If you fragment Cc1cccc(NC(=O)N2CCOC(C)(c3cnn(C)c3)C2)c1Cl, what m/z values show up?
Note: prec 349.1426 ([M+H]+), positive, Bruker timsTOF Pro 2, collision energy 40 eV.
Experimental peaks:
m/z 100.077, 24% "C5H10NO+" / 121.077, 31% "C7H9N2+" / 123.092, 19% "C7H11N2+" / 137.096, 100% / 139.088, 36% "C7H11N2O+" / 146.072, 23% "C8H8N3+" / 182.130, 92% "C9H16N3O+" / 190.098, 22% "C10H12N3O+".
CCS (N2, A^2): 181.8
